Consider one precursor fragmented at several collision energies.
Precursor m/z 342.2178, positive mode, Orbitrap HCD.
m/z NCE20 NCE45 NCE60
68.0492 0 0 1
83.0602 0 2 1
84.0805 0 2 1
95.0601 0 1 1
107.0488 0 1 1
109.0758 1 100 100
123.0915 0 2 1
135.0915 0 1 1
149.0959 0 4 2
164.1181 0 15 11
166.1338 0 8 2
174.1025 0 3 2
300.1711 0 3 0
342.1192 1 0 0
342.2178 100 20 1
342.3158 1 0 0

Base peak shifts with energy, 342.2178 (C20H28N3O2+) first, then 109.0758 (C6H9N2+) at the top of the ramp.
1. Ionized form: [M+H]+
2. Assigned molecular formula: C20H27N3O2
3. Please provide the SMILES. C1CN(C(=O)COc2ccc(C(C)C)cc2)CCC1c1cncn1C
